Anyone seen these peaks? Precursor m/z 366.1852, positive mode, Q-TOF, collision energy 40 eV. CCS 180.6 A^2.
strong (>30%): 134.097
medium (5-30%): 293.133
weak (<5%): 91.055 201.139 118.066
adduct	[M+H]+
neutral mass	365.1773
candidate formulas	C11H27N9OS2 (-0.2 ppm), C18H27N3O3S (+1.7 ppm), C15H29Cl2N5O (+8.2 ppm); 52 CHNOPSFCl formulas within 10 ppm
formula	C18H27N3O3S
diagnostic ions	91.055 = benzyl/tropylium
smiles	O=S1(=O)CCCN1C1CCCN(C(=O)C(c2ccccc2)N(C)C)C1
name	2-{1-[2-(dimethylamino)-2-phenylacetyl]piperidin-3-yl}-1lambda6,2-thiazolidine-1,1-dione
